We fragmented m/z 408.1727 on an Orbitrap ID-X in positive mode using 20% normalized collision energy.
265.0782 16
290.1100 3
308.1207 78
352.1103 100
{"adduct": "[M+H]+", "candidate_formulas": "C20H23F2N3O4 (-0.6 ppm), C17H30ClN3O4S (+2.1 ppm), C16H30N3O5PS (+2.6 ppm), C23H25N3O2S (-3.3 ppm); 68 CHNOPSFCl formulas within 5 ppm", "formula": "C20H23F2N3O4", "precursor_ion": "C20H24F2N3O4+", "neutral_losses": "C4H8 (butene) to 352.1103, C5H8O2 (a Boc group, as isobutene + CO2) to 308.1207", "smiles": "COc1cc(C(=O)N2CCN(C(=O)OC(C)(C)C)CC2)nc2c(F)cc(F)cc12"}
